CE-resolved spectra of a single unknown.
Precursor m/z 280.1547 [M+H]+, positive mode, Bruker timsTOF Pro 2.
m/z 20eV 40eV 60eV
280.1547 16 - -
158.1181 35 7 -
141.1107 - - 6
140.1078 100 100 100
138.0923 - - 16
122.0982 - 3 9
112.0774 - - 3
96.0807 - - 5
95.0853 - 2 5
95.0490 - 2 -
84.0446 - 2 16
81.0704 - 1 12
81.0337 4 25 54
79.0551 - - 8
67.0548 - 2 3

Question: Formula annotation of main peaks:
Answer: 158.1181 C8H16NO2+, 140.1078 C8H14NO+, 138.0923 C8H12NO+, 84.0446 C4H6NO+, 81.0704 C6H9+, 81.0337 C5H5O+
Question: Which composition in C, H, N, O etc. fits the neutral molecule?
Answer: C15H21NO4
Question: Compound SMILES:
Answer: O=C(O)CCC1CCCCN1C(=O)CCc1ccco1
